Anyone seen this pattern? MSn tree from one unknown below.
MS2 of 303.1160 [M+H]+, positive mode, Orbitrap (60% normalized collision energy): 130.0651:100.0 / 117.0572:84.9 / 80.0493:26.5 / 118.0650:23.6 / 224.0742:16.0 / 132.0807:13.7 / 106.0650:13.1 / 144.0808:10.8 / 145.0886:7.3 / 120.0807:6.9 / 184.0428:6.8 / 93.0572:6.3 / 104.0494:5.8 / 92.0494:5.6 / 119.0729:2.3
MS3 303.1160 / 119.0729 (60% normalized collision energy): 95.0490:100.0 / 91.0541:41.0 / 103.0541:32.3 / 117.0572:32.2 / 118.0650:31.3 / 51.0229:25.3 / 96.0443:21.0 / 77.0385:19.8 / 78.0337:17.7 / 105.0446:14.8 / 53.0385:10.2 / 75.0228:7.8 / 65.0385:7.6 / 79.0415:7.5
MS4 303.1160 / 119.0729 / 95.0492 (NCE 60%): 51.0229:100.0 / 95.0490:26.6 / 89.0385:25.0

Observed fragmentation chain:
C16H19N2O2S+, minus C8H10NO2S gives C8H9N+
formula	C16H18N2O2S
smiles	CS(=O)(=O)c1ccccc1N1CCCC1c1cccnc1
